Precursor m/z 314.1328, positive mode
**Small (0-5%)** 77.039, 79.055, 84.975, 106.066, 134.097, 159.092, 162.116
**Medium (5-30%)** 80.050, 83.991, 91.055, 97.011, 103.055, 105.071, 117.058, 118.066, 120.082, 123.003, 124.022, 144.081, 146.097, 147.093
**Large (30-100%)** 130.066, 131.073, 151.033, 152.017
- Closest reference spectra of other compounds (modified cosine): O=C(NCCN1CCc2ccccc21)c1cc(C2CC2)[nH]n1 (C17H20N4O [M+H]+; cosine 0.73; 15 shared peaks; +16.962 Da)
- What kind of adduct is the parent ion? [M+H]+
- Possible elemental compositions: C17H19N3OS (+2.0 ppm), C16H24ClNOS (-3.8 ppm), C11H21F2N3O3S (-5.3 ppm), C12H19F4N3S (+6.2 ppm); 36 CHNOPSFCl formulas within 10 ppm
- Identify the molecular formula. C17H19N3OS
- Identify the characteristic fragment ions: 91.055 = benzyl/tropylium
- Ring/double-bond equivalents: 10
- Structure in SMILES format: CN1CCN(C(=O)c2csc(C3CC3)n2)Cc2ccccc21
- Instrument: Bruker timsTOF Pro 2
- Which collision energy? 60 eV
- Collision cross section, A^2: 170.6
